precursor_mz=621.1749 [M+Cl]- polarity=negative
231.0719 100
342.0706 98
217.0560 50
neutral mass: 586.2057
formula: C34H35ClN2O3S
class: Organoheterocyclic compounds > Quinolines and derivatives
groups: carboxylic acid, thioether, benzene ring, pyridine, indole, aryl chloride
smiles: c1cc(Cn2c(CC(C)(C)C(=O)O)c(SC(C)(C)C)c3cc(OCc4ccc5ccccc5n4)ccc32)ccc1Cl
name: Quiflapon
instrument: Orbitrap ID-X
collision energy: 60% (normalized)
